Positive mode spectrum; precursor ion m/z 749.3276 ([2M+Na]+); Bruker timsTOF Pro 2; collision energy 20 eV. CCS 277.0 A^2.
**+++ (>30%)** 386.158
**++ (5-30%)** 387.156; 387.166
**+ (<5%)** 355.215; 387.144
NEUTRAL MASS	363.1695
FORMULA	C20H21N5O2
